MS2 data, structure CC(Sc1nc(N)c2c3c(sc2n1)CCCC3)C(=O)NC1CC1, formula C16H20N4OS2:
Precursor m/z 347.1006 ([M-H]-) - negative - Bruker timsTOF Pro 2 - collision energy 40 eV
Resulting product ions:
TALL (30-100%): 150.038, 259.102
MEDIUM (5-30%): 81.045, 86.991, 202.043, 236.032
SHORT (0-5%): 174.013, 176.040, 177.050, 204.060, 220.056, 231.071
